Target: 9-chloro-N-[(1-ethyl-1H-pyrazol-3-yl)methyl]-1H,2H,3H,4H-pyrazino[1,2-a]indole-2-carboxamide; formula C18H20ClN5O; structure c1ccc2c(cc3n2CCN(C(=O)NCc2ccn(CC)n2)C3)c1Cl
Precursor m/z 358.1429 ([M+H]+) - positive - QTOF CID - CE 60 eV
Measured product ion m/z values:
Large [30-100%]: 81.0459 [C4H5N2+] 109.0770 [C6H9N2+] 154.0658 [C11H8N+] 155.0735 [C11H9N+] 164.0270 [C9H7ClN+] | Medium [5-30%]: 128.0502 [C9H6N+] 143.0735 [C10H9N+] 169.0768 [C11H9N2+] 178.0422 [C10H9ClN+] 190.0425 [C11H9ClN+] 197.0711 [C12H9N2O+] 198.0783 205.0526 [C11H10ClN2+] | Small [0-5%]: 115.0546 137.0162 177.0346
